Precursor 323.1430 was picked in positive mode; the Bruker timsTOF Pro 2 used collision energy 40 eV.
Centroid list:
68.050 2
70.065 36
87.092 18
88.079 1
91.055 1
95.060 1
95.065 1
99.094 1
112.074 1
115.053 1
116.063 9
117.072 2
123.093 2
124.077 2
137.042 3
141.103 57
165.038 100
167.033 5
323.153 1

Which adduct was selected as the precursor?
[M+H]+
Exact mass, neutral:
322.1351
What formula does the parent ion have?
C16H23N2O3S+
Note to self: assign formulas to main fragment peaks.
165.038 C9H9OS+, 141.103 C7H13N2O+, 116.063 C9H8+, 87.092 C4H11N2+, 70.065 C4H8N+
Assignment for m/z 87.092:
C4H11N2+
Loss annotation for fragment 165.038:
C7H14N2O2
List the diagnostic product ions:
70.065 = pyrrolinium (proline/pyrrolidine immonium)
Top-ranked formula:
C16H22N2O3S
Degrees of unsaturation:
7
Substructure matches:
amide, primary amine, benzene ring, pyrrolidine
Molecular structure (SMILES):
NC1CCN(C(=O)CCS(=O)(=O)c2ccc3c(c2)CCC3)C1
